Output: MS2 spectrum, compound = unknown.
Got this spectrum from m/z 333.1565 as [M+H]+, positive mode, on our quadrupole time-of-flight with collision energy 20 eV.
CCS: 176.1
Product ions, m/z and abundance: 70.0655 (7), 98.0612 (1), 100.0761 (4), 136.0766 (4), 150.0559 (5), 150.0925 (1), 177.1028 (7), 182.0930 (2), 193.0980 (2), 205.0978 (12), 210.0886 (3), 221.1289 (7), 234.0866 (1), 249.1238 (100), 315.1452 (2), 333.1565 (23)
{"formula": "C16H20N4O4", "smiles": "Cc1noc(C2C(C)OCCN2C(=O)c2noc3c2CCCC3)n1"}
